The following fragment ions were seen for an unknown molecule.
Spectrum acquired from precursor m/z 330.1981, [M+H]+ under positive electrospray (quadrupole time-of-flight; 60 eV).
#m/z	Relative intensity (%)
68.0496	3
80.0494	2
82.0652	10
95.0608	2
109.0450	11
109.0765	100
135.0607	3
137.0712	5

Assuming [M+H]+, what neutral mass results? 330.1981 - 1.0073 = 329.1908 Da.
24 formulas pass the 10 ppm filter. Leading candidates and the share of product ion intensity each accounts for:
C19H24FN3O +1.5 ppm, 100%
C16H25F2N3O2 -2.0 ppm, 100%
C17H29FNO2P -3.6 ppm, 100%
C12H21F2N9 +6.2 ppm, 100%
C14H27N5O2S +6.9 ppm, 100%
C19H24FN3O or C12H21F2N9? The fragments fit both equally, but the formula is C19H24FN3O (+1.5 ppm, RDBE 9).
The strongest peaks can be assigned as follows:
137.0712 C7H9N2O+, loss of C12H16FN
135.0607 C9H8F+, loss of C10H17N3O
109.0765 C6H9N2+, loss of C13H16FNO
109.0450 C7H6F+, loss of C12H19N3O; fluorobenzyl
82.0652 C5H8N+, loss of C14H17FN2O
Putative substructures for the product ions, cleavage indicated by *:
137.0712 *C(=O)Cc1cnn(C)c1C
109.0765 *Cc1cnn(C)c1C
109.0450 *Cc1cccc(F)c1
82.0652 *C1CCN(*)CC1
So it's Cc1c(CC(=O)N2CCC(Cc3cccc(F)c3)CC2)cnn1C, which fits C19H24FN3O.
